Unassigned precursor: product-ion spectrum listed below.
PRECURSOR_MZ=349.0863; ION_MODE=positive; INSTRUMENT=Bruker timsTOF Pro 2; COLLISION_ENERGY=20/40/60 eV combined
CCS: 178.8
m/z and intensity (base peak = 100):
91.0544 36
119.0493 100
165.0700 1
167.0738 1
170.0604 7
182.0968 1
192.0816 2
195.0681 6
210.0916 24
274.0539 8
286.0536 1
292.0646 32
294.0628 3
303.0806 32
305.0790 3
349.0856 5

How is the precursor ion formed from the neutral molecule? [M+H]+. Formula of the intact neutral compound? C16H16N2O5S. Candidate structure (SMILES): Cc1ccccc1C(=O)Nc1cccc(S(=O)(=O)NCC(=O)O)c1.
